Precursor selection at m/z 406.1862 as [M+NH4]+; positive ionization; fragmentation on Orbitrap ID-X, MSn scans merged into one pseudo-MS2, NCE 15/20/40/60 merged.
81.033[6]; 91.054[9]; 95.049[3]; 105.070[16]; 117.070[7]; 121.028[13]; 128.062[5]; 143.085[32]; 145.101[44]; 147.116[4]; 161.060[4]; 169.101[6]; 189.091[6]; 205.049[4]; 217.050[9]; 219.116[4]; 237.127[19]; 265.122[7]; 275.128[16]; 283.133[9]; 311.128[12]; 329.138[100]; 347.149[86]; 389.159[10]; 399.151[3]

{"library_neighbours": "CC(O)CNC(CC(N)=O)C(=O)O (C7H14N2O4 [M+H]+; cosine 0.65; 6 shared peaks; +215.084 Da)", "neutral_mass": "388.1522", "formula": "C21H24O7", "precursor_ion": "C21H28NO7+", "fragments": "347.149 C19H23O6+, 329.138 C19H21O5+, 237.127 C17H17O+, 145.101 C11H13+, 143.085 C11H11+", "class": "Naphthopyrans", "np_class": "Terpenoids > Diterpenoids", "smiles": "CC(=O)OC1CC2C(=O)OC(c3ccoc3)CC2(C)C2CC3CC(C(=O)O3)C12", "name": "8-epidiosbulbin E acetate"}
